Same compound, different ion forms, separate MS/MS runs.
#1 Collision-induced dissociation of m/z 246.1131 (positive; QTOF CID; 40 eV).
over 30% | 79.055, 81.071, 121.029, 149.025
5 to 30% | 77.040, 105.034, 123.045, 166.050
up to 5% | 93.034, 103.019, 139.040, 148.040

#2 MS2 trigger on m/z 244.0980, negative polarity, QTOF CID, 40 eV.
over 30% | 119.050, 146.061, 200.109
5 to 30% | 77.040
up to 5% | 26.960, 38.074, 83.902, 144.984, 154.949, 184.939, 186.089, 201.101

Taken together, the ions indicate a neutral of 245.1058 from 246.1131 as [M+H]+, 245.1053 from 244.0980 as [M-H]-.
FORMULA	C14H15NO3
FRAGMENTS	from the [M+H]+ precursor, 149.025 C8H5O3+; 121.029 C7H5O2+; 81.071 C6H9+; 79.055 C6H7+; 77.040 C6H5+
SMILES	O=C(O)c1cccc(C(=O)NC2CC=CCC2)c1
NAME	3-[(cyclohex-3-en-1-yl)carbamoyl]benzoic acid
